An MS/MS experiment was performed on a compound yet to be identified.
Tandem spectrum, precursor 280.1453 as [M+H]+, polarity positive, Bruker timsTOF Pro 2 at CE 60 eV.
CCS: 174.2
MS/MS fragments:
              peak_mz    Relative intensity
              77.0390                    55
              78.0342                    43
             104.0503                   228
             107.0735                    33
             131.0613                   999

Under [M+H]+, neutral M equals 280.1453 - 1.0073 = 279.1380 Da.
Elemental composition C17H17N3O (+3.1 ppm, RDBE 11), picked from 15 formulas within 10 ppm.
Main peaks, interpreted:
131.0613 C8H7N2+, loss of C9H11NO
107.0735 C7H9N+, loss of C10H9N2O
104.0503 C7H6N+, loss of C10H12N2O
77.0390 C6H5+, loss of C11H13N3O; phenyl
Which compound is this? N-(2,5-dimethylphenyl)-2-{1H-pyrrolo[2,3-b]pyridin-3-yl}acetamide, C17H17N3O, SMILES Cc1ccc(C)c(NC(=O)Cc2c[nH]c3ncccc23)c1.
